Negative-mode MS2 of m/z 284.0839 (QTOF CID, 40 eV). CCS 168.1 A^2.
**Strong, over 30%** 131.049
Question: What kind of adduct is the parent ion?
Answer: [M-H]-
Question: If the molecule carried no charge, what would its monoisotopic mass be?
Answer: 285.0914
Question: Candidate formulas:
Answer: C15H12FN3O2 (-0.6 ppm), C10H13ClFN7 (+2.4 ppm), C11H21Cl2NO3 (+4.7 ppm), C15H15N3OS (-8.4 ppm); 31 CHNOPSFCl formulas within 10 ppm
Question: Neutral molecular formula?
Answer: C15H12FN3O2
Question: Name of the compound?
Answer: 5-{[(4-fluorophenyl)methyl]amino}-1H-indazole-3-carboxylic acid
Question: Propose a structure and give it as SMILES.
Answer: O=C(O)c1n[nH]c2ccc(NCc3ccc(F)cc3)cc12
